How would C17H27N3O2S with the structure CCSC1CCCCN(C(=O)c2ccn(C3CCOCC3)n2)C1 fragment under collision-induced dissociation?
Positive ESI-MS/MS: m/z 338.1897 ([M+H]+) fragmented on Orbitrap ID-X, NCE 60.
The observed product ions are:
Tall [above 30% of base peak]:
95.0237, 81.0695
Medium [5-30%]:
192.1132, 124.0503, 113.0343, 98.0961, 79.0539, 75.0260
